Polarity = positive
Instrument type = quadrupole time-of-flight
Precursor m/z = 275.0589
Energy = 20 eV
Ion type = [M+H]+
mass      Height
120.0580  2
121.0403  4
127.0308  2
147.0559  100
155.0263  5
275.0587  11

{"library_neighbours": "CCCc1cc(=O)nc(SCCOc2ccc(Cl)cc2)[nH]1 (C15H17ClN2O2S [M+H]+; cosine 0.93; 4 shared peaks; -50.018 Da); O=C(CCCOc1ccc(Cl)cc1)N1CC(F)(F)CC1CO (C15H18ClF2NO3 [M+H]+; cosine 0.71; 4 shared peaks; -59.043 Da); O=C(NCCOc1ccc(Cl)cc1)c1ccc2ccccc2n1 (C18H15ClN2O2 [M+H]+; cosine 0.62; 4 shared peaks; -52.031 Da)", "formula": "C14H11ClN2O2", "fragments": "155.0263 C8H8ClO+; 147.0559 C8H7N2O+; 121.0403 C6H5N2O+", "groups": "nitrile, benzene ring, pyridine, aryl chloride", "smiles": "N#Cc1cccn(CCOc2ccc(Cl)cc2)c1=O"}
